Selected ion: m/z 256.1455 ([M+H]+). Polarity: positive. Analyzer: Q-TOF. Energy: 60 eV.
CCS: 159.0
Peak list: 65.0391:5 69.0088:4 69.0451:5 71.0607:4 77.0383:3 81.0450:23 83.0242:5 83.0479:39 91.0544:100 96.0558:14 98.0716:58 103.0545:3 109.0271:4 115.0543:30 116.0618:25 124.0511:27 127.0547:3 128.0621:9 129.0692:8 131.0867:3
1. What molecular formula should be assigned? C15H17N3O
2. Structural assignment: Cn1nccc1NC(=O)CC1CC1c1ccccc1
3. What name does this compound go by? N-(1-methyl-1H-pyrazol-5-yl)-2-[(1S,2R)-2-phenylcyclopropyl]acetamide
